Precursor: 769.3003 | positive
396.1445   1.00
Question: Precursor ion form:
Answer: [2M+Na]+
Question: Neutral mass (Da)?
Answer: 373.1550
Question: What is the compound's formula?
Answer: C18H20FN5O3
Question: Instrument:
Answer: Bruker timsTOF Pro 2
Question: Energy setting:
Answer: 60 eV
Question: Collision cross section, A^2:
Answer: 287.5
